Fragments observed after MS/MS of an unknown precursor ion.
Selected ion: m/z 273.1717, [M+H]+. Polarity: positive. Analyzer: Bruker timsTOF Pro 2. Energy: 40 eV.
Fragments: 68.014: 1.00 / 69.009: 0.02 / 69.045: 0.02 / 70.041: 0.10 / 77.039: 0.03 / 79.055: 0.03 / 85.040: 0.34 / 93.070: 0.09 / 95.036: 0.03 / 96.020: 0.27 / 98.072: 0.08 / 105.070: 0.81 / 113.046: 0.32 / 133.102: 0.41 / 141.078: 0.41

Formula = C15H20N4O
Smiles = CCn1nncc1C(=O)NC(C)(C)c1cccc(C)c1
